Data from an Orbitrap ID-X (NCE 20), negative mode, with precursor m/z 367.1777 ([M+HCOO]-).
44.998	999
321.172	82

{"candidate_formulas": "C19H22N4O (+0.4 ppm), C11H23F5N4O (+0.9 ppm), C15H27FO6 (+1.0 ppm), C11H26N6O3S (+2.4 ppm); 12 CHNOPSFCl formulas within 5 ppm", "formula": "C19H22N4O", "rdbe": "11", "smiles": "CC(C)(C)NC(=O)C1CCN(c2cc(C#N)c3ccccc3n2)C1"}
